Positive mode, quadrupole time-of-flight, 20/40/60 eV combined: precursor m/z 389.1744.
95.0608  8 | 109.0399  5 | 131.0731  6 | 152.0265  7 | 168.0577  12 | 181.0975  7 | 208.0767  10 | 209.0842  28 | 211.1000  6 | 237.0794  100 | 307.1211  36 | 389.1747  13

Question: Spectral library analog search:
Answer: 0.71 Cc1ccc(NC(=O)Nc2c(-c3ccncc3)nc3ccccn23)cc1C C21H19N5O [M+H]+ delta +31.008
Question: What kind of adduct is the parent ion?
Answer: [M+H]+
Question: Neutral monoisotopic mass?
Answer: 388.1666
Question: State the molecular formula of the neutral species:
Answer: C20H25ClN4O2
Question: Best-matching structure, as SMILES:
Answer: Cc1ccc(Cl)cc1N1CCN(C(=O)C2CCOC2c2cnn(C)c2)CC1
